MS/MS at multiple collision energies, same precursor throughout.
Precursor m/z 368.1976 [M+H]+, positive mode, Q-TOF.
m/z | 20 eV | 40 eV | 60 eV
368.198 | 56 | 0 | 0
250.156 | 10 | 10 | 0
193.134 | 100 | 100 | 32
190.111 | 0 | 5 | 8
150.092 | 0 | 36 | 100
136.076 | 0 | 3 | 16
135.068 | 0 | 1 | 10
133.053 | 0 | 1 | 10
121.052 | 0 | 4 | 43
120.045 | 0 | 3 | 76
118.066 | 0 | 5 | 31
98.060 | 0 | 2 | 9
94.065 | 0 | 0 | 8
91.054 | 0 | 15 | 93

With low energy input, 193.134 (C11H17N2O+) is the prominent product ion; with high energy input, 150.092 (C9H12NO+) is.
Candidate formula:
C21H25N3O3
Inferred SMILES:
COc1ccccc1N1CCN(C(=O)CNC(=O)Cc2ccccc2)CC1
